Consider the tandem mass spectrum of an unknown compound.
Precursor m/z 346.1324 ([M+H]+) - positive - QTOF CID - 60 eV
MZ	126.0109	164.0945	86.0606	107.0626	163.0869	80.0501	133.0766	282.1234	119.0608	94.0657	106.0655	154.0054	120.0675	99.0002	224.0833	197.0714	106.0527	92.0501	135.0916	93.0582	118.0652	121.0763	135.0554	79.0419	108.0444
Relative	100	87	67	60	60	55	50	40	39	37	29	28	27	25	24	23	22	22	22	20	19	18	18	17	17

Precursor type [M+H]+; M(neutral) = 346.1324 - 1.0073 = 345.1251 Da.
Within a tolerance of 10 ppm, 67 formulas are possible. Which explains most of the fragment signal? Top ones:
C18H20ClN3O2 +2.1 ppm, 97%
C17H20N3O3P +2.6 ppm, 100%
C16H16FN5O3 +4.1 ppm, 100%
The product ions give C18H20ClN3O2 and C17H20N3O3P the same support; formula: C18H20ClN3O2 (+2.1 ppm, RDBE 10).
Peak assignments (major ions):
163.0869 C9H11N2O+, loss of C9H10ClNO
154.0054 C7H5ClNO+, loss of C11H16N2O
133.0766 C8H9N2+, loss of C10H12ClNO2
126.0109 C6H5ClN+, loss of C12H16N2O2
120.0675 C7H8N2+, loss of C11H13ClNO2
119.0608 C7H7N2+, loss of C11H14ClNO2
106.0655 C7H8N+, loss of C11H13ClN2O2
86.0606 C4H8NO+, loss of C14H13ClN2O
80.0501 C5H6N+, loss of C13H15ClN2O2
Substructure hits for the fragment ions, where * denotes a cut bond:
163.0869 *c1cncc(N2CCOCC2)c1
154.0054 *C(=O)N(*)c1ccccc1Cl
126.0109 *N(*)c1ccccc1Cl
86.0606 *N1CCOCC1
The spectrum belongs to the C18H20ClN3O2 compound CCN(C(=O)c1cncc(N2CCOCC2)c1)c1ccccc1Cl.
